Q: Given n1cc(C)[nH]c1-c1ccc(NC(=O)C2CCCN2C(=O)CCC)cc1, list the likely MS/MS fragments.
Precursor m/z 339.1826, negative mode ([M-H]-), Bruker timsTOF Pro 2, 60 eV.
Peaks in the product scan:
strong (>30%): 157.0647 172.0880
medium (5-30%): 171.0798
weak (<5%): 198.0670
CCS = 194.0
